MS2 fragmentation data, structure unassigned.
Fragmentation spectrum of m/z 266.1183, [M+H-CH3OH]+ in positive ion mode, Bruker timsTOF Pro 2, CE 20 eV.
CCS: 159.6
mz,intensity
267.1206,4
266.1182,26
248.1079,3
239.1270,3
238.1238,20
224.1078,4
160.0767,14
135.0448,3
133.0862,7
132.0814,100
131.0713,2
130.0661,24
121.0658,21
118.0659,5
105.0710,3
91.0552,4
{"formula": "C18H19NO3", "smiles": "COCc1ccccc1OCC(=O)N1CCc2ccccc21"}
